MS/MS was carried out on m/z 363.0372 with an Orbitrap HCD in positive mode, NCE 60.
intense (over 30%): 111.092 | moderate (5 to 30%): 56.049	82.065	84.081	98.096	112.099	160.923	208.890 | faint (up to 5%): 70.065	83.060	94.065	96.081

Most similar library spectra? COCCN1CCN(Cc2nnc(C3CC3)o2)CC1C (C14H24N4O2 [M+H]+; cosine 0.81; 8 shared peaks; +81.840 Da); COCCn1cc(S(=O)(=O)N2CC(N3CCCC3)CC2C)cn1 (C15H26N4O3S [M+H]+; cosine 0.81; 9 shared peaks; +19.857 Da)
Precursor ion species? [M+H]+
Neutral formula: C13H19BrN2O3S
Structure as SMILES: S(=O)(=O)(c1occc1Br)N1CC(N2CCCC2)CC1C
